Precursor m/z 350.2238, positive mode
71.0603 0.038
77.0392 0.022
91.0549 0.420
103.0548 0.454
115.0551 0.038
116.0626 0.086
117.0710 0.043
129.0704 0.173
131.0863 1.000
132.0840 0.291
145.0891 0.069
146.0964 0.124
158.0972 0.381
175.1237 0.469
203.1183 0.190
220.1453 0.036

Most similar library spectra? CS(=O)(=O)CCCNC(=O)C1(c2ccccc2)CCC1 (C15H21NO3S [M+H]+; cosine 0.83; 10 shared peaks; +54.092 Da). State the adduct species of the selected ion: [M+H]+. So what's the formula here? C22H27N3O. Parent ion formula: C22H28N3O+. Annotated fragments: 203.1183 C12H15N2O+, 175.1237 C11H15N2+, 158.0972 C11H12N+, 146.0964 C10H12N+, 131.0863 C10H11+, 129.0704 C10H9+, 103.0548 C8H7+, 91.0549 C7H7+. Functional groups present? amide; primary amine; tertiary amine; benzene ring; pyrrolidine. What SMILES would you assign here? NC1CN(CC(=O)NC2(c3ccccc3)CCC2)CC1c1ccccc1. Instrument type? Bruker timsTOF Pro 2. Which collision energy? 40 eV. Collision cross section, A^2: 190.0.
